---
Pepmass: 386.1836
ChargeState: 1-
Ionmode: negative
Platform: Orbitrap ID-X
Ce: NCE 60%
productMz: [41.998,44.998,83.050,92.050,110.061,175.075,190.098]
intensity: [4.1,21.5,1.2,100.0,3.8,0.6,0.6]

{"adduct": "[M+HCOO]-", "formula": "C18H23N5O2", "smiles": "CN(C(=O)C1CCCN(C(=O)Nc2ccccc2)C1)c1cnn(C)c1"}
